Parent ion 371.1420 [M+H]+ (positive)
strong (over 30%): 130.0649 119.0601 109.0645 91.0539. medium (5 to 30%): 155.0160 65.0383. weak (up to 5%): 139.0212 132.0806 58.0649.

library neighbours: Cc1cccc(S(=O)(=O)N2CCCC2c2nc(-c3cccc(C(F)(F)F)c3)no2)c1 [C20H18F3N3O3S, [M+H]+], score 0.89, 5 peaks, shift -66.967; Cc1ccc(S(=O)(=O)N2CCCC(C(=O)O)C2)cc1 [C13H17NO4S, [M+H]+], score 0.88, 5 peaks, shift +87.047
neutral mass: 370.1351
candidate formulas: C20H22N2O3S (-1.1 ppm), C21H15FN6 (+1.4 ppm), C14H27ClN2O5S (+4.9 ppm); 52 CHNOPSFCl formulas within 5 ppm
formula: C20H22N2O3S
smiles: Cc1ccc(S(=O)(=O)N2Cc3ccccc3CC2C(=O)N2CCC2)cc1
instrument: Orbitrap ID-X
collision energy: 60% (normalized)
